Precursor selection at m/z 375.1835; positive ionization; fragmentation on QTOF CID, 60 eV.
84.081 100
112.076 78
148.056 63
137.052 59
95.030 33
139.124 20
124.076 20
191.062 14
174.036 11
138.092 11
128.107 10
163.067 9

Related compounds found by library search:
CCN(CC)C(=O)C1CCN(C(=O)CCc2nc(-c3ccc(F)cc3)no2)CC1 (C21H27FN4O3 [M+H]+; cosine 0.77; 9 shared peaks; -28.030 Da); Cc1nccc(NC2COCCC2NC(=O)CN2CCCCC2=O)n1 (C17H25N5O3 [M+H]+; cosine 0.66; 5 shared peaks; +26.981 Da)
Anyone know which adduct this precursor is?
[M+H]+
Molecular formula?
C19H23FN4O3
Any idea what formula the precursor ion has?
C19H24FN4O3+
Translate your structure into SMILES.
CCNC(=O)C1CCCN(C(=O)CCc2nc(-c3ccc(F)cc3)no2)C1
